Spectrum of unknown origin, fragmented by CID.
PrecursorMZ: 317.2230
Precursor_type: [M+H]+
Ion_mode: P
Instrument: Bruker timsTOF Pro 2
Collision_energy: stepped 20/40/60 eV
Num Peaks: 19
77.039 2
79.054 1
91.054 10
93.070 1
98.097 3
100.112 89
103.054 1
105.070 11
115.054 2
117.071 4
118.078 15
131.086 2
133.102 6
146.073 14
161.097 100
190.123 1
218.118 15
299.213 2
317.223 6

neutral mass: 316.2151
precursor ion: C19H29N2O2+
fragments: 218.118 C13H16NO2+, 161.097 C11H13O+, 146.073 C10H10O+, 118.078 C9H10+, 100.112 C6H14N+
formula: C19H28N2O2
rdbe: 7
groups: amide, benzene ring
smiles: CC(C)(C)c1ccc(C(=O)NCC(=O)N2CCCCCC2)cc1
